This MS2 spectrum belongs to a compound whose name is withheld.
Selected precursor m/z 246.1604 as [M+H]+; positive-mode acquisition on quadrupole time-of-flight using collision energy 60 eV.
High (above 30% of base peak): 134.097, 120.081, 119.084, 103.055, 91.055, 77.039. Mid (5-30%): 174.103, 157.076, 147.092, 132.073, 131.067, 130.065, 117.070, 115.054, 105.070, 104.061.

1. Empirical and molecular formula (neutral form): C14H19N3O
2. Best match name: N-[(5-ethyl-1,2,4-oxadiazol-3-yl)methyl]-2,4,6-trimethylaniline
3. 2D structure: CCc1nc(CNc2c(C)cc(C)cc2C)no1
